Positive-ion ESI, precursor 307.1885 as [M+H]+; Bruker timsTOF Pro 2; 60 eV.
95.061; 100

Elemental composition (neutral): C14H22N6O2. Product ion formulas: 95.061 C5H7N2+. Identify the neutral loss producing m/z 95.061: C9H16N4O2. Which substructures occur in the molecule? methoxy; tertiary amine; pyrrolidine; pyrazole. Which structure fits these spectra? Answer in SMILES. CCn1c(C2CC(OC)CN2Cc2ccnn2C)n[nH]c1=O.
